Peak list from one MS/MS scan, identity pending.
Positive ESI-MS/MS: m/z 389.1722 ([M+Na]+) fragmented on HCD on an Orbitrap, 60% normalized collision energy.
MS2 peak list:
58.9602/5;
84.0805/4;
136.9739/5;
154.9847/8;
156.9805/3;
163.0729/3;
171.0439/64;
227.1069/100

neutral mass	366.1831
fragments	227.1069 C15H15O2+; 171.0439 C11H7O2+; 163.0729 C8H12NaO2+
formula	C23H26O4
rdbe	11
class	Benzopyrans / 1-benzopyrans
groups	ketone; benzene ring
smiles	CC1(C)CC(=O)C(C2C3=C(CC(C)(C)CC3=O)Oc3ccccc32)C(=O)C1
